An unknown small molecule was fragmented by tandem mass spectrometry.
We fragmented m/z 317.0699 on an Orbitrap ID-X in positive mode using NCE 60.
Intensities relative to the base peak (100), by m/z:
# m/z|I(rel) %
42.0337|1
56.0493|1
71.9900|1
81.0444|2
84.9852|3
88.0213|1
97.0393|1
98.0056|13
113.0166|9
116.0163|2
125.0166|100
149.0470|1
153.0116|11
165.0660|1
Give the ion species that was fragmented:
[M+H]+
Calculate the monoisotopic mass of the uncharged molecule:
316.0630
Precursor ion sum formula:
C14H13N4O3S+
MS2 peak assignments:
153.0116 C6H5N2OS+, 125.0166 C5H5N2S+, 113.0166 C4H5N2S+
Which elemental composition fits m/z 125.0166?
C5H5N2S+
How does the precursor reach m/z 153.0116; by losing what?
C8H8N2O2
Give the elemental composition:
C14H12N4O3S
Total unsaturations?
11
Functional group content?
amide; thioether; benzene ring; pyrimidine
Resolved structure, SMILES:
O1COc2cc(C=NNC(=O)CSc3ncccn3)ccc21
